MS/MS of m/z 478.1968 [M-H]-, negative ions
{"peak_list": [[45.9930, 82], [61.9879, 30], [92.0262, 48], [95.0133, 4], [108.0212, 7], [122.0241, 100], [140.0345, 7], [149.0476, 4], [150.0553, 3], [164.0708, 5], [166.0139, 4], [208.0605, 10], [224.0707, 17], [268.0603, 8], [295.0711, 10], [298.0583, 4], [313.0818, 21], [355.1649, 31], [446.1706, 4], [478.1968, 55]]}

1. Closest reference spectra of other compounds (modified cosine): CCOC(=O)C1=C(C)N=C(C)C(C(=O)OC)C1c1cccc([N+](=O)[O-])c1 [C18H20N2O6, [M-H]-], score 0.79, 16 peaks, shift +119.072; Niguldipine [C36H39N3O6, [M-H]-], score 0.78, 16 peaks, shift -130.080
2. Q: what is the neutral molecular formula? C26H29N3O6
3. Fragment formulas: 355.1649 C20H23N2O4-, 122.0241 C6H4NO2-, 45.9930 NO2-
4. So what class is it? Organoheterocyclic compounds > Pyridines and derivatives > Hydropyridines
5. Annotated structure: COC(=O)C1=C(C)NC(C)=C(C(=O)OCCN(C)Cc2ccccc2)C1c1cccc([N+](=O)[O-])c1
6. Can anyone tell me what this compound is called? Nicardipine
7. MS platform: Orbitrap ID-X
8. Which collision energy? stepped or merged NCE 20/30/60
